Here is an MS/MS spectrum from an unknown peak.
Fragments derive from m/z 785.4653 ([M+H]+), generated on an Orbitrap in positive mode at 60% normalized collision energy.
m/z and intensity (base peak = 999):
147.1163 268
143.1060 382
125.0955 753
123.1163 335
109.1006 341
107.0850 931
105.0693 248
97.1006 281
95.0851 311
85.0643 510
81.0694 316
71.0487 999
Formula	C41H68O14
Smiles	CC(C)(O)C1CCC(C)(C2C(O)CC3(C)C4CC(OC5OC(CO)C(O)C(O)C5O)C5C(C)(C)C(OC6OCC(O)C(O)C6O)CCC56CC46CCC23C)O1
Name	Astragaloside IV
Main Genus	Astragalus
